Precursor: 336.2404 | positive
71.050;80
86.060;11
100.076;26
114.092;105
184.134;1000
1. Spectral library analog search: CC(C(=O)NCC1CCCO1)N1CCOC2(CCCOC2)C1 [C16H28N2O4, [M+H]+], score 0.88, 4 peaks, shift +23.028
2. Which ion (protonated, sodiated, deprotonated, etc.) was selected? [M+H]+
3. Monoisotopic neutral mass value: 335.2321
4. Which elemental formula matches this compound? C17H29N5O2
5. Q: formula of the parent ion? C17H30N5O2+
6. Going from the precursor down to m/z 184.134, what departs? C7H12N4
7. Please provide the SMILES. CC(c1nnnn1C1CCCCC1)N1CCOC(C2CCCO2)C1
8. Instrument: Bruker timsTOF Pro 2
9. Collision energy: stepped 20/40/60 eV
